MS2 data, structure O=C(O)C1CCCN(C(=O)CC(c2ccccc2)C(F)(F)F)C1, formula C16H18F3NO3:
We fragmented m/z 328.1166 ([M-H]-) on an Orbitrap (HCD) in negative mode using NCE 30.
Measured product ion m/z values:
[128.071, 100] [C6H10NO2-] [175.043, 3] [224.107, 5] [C15H14NO-] [308.110, 9] [C16H16F2NO3-]
